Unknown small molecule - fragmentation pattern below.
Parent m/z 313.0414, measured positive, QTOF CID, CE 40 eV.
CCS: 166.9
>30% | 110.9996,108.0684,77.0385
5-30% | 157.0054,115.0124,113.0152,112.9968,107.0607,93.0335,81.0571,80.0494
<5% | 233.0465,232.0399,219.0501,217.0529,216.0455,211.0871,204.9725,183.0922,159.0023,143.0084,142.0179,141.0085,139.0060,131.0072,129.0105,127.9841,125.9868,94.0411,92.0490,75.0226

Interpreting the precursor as [M+H]+ gives M = 313.0414 - 1.0073, i.e. 312.0341 Da.
formula_candidates=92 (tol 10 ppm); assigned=C13H13ClN2O3S; error=+1.9 ppm; rdbe=8
MS2 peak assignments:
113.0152 C6H6Cl+, loss of C7H8N2O3S
110.9996 C6H4Cl+, loss of C7H10N2O3S
108.0684 C6H8N2+, loss of C7H6ClO3S
80.0494 C5H6N+, loss of C8H8ClNO3S
77.0385 C6H5+, loss of C7H9ClN2O3S; phenyl
The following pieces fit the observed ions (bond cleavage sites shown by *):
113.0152 *c1ccc(Cl)cc1*
110.9996 *c1ccc(Cl)cc1*
108.0684 *Nc1cc(C)ccn1
80.0494 *c1ccnc(*)c1
The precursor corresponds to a C13H13ClN2O3S species with structure COc1ccc(Cl)cc1S(=O)(=O)Nc1cc(C)ccn1.
